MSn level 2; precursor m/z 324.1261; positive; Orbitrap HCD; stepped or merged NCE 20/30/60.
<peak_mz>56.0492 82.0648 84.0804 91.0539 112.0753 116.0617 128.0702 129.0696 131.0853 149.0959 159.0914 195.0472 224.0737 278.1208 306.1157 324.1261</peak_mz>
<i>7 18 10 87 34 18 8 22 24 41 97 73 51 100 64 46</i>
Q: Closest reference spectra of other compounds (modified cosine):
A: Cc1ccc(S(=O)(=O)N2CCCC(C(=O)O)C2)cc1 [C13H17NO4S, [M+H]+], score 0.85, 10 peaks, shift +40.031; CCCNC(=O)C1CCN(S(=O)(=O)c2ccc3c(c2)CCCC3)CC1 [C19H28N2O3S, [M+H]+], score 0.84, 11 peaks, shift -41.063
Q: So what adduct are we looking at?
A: [M+H]+
Q: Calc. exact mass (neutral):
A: 323.1191
Q: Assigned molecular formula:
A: C16H21NO4S
Q: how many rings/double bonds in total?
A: 7
Q: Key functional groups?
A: carboxylic acid; sulfonamide; benzene ring; piperidine
Q: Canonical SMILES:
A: C(=O)(O)C1CCN(S(=O)(=O)c2ccc3c(c2)CCCC3)CC1
